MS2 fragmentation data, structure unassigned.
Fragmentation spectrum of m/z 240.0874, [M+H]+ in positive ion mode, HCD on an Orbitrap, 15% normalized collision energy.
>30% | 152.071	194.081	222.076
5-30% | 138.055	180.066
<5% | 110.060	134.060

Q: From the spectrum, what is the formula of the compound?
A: C11H13NO5
Q: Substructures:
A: carboxylic acid; ketone
Q: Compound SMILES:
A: CC(=O)c1[nH]cc(CCC(=O)O)c1CC(=O)O
